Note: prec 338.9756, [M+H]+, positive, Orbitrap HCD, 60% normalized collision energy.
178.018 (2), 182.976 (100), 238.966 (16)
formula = C14H8Cl2N2O2S
smiles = N(C(=O)c1ccc(-c2ccc(Cl)cc2Cl)o1)c1nccs1
name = 5-(2,4-dichlorophenyl)-N-(1,3-thiazol-2-yl)furan-2-carboxamide
